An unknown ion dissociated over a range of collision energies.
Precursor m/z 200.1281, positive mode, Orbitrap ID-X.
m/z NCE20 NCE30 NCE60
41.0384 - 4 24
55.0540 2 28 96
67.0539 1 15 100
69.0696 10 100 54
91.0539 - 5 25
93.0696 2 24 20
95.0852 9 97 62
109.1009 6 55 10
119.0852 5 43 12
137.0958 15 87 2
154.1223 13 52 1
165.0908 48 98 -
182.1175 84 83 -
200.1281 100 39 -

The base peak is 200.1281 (C10H18NO3+) when the collision energy is low and 67.0539 (C5H7+) when it is high.
Q: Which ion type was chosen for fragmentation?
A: [M+H]+
Q: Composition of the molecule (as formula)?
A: C10H17NO3
Q: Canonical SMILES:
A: CC(C)CC1CC(C(=O)O)CC(=O)N1
Q: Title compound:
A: 2-(2-methylpropyl)-6-oxopiperidine-4-carboxylic acid
